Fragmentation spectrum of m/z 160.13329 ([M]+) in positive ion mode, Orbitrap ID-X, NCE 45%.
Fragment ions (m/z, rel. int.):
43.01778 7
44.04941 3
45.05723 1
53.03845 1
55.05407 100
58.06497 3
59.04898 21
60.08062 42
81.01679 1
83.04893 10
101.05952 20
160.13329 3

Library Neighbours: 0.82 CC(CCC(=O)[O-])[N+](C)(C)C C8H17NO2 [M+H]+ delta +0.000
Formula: C8H18NO2+
Class: Fatty Acyls
Smiles: C[N+](C)(C)CCCCC(=O)O
Name: delta-Valerobetaine
